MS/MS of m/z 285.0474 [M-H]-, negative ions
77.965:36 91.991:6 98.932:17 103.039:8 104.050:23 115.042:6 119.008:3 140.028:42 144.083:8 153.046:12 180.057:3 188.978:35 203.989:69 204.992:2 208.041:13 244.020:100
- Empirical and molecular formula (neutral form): C12H15ClN2O2S
- What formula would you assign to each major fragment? 244.020 C10H11ClNO2S-, 203.989 C7H7ClNO2S-, 77.965 NO2S-
- Anyone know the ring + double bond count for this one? 6
- Candidate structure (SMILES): CCC(CC#N)NS(=O)(=O)c1cc(C)ccc1Cl
- Compound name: 2-chloro-N-(1-cyanobutan-2-yl)-5-methylbenzene-1-sulfonamide
- Which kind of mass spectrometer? Bruker timsTOF Pro 2
- CE: 40 eV
- Collision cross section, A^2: 160.0
